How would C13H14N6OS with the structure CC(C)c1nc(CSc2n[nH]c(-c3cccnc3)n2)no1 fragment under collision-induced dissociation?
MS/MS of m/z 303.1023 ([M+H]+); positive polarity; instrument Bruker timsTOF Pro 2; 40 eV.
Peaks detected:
303.102 52 C13H15N6OS+, 218.050 58, 217.042 20, 191.039 34 C8H7N4S+, 180.027 56, 179.039 434 C7H7N4S+, 178.031 999, 150.025 343, 149.017 90, 123.014 196,
118.053 59, 105.045 721 C6H5N2+, 104.037 44, 79.042 145 C5H5N+
